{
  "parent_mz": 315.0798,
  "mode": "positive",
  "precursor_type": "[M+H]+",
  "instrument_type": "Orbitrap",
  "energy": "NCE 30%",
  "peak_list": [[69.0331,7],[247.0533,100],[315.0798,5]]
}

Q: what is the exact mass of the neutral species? 314.0725. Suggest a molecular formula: C16H14N2O3S. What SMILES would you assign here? COc1ccc2oc(-c3csc(NC(=O)C4CC4)n3)cc2c1.
